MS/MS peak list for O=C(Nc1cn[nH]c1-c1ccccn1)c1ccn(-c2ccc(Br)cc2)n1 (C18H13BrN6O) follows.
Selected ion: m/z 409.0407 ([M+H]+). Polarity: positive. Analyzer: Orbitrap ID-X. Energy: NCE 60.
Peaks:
**small peaks [≤ 5 %]** 141.0442 [C9H5N2+] 155.0598 [C10H7N2+] 182.0708 187.0610 [C9H7N4O+] 255.0914
**mid-size peaks [5–30 %]** 89.0380 115.0411 116.0489 117.0567 134.0595 170.0470 181.9595 248.9657 [C10H6BrN2O+] 283.0978
**big peaks [> 30 %]** 142.0520 [C9H6N2+] 266.9761
